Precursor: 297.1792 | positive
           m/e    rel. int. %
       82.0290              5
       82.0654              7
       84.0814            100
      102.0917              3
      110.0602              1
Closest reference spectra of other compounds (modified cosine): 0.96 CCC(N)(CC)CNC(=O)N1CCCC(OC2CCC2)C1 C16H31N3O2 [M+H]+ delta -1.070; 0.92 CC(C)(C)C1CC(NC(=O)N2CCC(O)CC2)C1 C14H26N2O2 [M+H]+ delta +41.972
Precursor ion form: [M+H]+
Determine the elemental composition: C13H23F3N2O2
Assign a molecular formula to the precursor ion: C13H24F3N2O2+
Q: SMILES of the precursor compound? CC(C)(C)CC(NC(=O)N1CCCC(O)C1)C(F)(F)F
What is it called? 3-hydroxy-N-(1,1,1-trifluoro-4,4-dimethylpentan-2-yl)piperidine-1-carboxamide
MS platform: Bruker timsTOF Pro 2
Energy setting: 60 eV
CCS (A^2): 164.4
